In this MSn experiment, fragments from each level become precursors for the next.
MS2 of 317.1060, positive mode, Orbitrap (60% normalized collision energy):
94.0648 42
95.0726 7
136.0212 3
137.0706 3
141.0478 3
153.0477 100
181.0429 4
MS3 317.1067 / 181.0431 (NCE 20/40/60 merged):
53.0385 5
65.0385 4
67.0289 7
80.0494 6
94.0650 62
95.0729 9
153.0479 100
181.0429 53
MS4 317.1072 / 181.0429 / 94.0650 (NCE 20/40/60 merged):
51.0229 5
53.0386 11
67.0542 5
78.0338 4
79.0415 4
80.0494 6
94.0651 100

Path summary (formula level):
C15H17N4O2S+, minus C7H8N2O gives C8H9N2OS+, minus C2HNOS gives C6H8N+
1. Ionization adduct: [M+H]+
2. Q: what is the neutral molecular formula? C15H16N4O2S
3. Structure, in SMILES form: Cc1cc(C)nc(SCC(=O)NN=Cc2cccc(O)c2)n1
4. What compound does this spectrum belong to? 2-[(4,6-dimethyl-2-pyrimidinyl)sulfanyl]-N'-(3-hydroxybenzylidene)acetohydrazide
